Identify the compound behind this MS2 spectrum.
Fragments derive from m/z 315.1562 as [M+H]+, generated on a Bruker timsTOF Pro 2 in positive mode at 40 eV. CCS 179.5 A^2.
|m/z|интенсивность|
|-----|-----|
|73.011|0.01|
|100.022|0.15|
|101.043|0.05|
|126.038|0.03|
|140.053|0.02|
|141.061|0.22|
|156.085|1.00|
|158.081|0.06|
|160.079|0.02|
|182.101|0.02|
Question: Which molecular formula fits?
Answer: C15H26N2OS2
Question: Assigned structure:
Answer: Cc1nc(C(C)(C)C)sc1C(C)NCC1(O)CCSC1
Question: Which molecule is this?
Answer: 3-({[1-(2-tert-butyl-4-methyl-1,3-thiazol-5-yl)ethyl]amino}methyl)thiolan-3-ol
